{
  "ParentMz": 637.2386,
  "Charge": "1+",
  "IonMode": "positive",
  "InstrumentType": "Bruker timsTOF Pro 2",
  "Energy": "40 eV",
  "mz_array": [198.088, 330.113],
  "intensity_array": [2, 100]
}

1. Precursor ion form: [2M+Na]+
2. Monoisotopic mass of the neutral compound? 307.1242
3. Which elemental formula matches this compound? C16H21NO3S
4. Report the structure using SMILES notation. O=C(CS(=O)(=O)C1CCCC1)NC1CC1c1ccccc1
5. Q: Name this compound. 2-(cyclopentanesulfonyl)-N-(2-phenylcyclopropyl)acetamide
